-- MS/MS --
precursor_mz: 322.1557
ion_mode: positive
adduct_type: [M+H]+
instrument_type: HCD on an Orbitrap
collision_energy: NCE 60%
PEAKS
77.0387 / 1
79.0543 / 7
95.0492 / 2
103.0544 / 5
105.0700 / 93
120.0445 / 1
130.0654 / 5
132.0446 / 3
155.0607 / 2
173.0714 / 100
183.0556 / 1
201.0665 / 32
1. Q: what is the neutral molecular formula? C19H19N3O2
2. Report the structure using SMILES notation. CC(NC(=O)CCc1nc2ccccc2c(=O)[nH]1)c1ccccc1
